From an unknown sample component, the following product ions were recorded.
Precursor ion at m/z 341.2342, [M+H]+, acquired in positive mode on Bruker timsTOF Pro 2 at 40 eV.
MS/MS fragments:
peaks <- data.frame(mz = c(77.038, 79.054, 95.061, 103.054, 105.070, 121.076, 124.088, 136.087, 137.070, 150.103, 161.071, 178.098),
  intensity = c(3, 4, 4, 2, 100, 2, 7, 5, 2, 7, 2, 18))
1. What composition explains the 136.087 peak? C7H10N3+
2. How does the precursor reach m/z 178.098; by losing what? C11H17N
3. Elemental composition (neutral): C20H28N4O
4. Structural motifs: lactam, secondary amine, benzene ring, pyrazole
5. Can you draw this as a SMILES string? CCC(Cc1ccc(C)cc1)NC1CCC(=O)NC1c1cnn(C)c1
